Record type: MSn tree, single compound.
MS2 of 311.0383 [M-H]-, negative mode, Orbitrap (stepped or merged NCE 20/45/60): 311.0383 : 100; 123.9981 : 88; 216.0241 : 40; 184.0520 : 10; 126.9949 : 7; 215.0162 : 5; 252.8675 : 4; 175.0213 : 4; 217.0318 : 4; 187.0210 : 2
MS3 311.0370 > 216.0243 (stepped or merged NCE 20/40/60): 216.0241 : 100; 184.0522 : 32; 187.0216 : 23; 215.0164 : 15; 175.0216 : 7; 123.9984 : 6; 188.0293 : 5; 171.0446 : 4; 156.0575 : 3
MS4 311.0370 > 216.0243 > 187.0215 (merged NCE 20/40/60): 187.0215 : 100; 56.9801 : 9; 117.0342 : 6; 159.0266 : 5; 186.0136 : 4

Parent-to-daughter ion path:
C17H11O4S- -(C5H3O2)-> C12H8O2S- -(CHO)-> C11H7OS-
Empirical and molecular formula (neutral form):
C17H12O4S
2D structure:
O=C(Oc1ccc(Sc2ccc(O)cc2)cc1)c1ccco1
